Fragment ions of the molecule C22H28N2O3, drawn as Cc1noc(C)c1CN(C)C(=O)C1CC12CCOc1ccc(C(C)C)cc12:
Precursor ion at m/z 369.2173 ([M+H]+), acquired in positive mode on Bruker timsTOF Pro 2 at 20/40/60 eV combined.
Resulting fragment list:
{"x": [110.061, 141.070, 159.081, 187.076, 229.123, 259.157, 260.165, 369.218],
 "abundance": [0.12, 0.06, 0.09, 1.00, 0.18, 0.08, 0.08, 0.09]}
Collision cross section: 190.5
